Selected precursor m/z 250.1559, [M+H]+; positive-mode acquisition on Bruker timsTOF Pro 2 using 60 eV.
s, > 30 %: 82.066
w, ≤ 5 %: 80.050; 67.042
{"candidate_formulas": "C11H24NO3P (-3.0 ppm), C13H19N3O2 (+3.6 ppm), C12H24ClNO2 (-3.7 ppm), C10H23N3O2S (-9.9 ppm); 6 CHNOPSFCl formulas within 10 ppm", "formula": "C13H19N3O2", "fragments": "82.066 C5H8N+, 80.050 C5H6N+, 67.042 C4H5N+", "smiles": "COC1CC(C(=O)NCc2cccnc2)N(C)C1", "name": "(2S,4S)-4-methoxy-1-methyl-N-[(pyridin-3-yl)methyl]pyrrolidine-2-carboxamide"}
